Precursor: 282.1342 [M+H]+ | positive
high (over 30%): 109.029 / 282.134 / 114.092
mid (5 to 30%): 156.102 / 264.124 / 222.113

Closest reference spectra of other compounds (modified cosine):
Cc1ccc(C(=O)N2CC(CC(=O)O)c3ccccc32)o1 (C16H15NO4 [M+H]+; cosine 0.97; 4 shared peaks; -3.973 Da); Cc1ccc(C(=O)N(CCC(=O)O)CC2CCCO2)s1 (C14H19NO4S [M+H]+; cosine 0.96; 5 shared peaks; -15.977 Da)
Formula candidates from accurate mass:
C7H16F5N5O (-2.1 ppm), C14H19NO5 (+2.1 ppm), C7H17ClFN9 (-3.6 ppm), C9H20ClN5O3 (+5.2 ppm), C14H20ClN3O (-9.1 ppm); 16 CHNOPSFCl formulas within 10 ppm
Top-ranked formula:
C14H19NO5
Write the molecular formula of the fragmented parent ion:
C14H20NO5+
Which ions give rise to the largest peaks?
264.124 C14H18NO4+, 222.113 C12H16NO3+, 156.102 C8H14NO2+, 114.092 C6H12NO+, 109.029 C6H5O2+
Report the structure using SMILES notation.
Cc1occc1C(=O)N(CCC(=O)O)CC1CCCO1
MS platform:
Bruker timsTOF Pro 2
Energy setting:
20 eV
Collision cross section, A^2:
160.0
